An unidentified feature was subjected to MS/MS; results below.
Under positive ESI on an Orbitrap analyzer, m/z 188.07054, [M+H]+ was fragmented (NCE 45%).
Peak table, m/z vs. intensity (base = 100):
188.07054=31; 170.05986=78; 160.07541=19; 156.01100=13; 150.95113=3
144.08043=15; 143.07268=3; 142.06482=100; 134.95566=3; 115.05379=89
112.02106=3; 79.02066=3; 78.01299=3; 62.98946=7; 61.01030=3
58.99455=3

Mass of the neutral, [M+H]+ basis: 188.07054 - 1.0073 = 187.0633 Da
2 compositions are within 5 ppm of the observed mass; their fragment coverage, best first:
C11H9NO2 -0.3 ppm, 88%
C6H10ClN5 +4.2 ppm, 0%
The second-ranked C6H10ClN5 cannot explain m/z 142.06482, whereas C11H9NO2 assigns it as C10H8N+.
Top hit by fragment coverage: C11H9NO2 [-0.3 ppm, RDBE 8]
The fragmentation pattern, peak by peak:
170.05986 C11H8NO+, loss of water (H2O)
160.07541 C10H10NO+, loss of carbon monoxide (CO)
144.08043 C10H10N+, loss of carbon dioxide (CO2)
143.07268 C10H9N+, loss of CHO2
142.06482 C10H8N+, loss of formic acid (or H2O + CO) (CH2O2)
Substructures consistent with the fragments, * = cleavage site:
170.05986 *C(=O)c1cnc2ccccc2c1C
144.08043 *c1cnc2ccccc2c1C
143.07268 *c1cnc2ccccc2c1C
142.06482 *c1cnc2ccccc2c1C
Solution: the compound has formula C11H9NO2 and SMILES n1cc(C(=O)O)c(C)c2ccccc12.
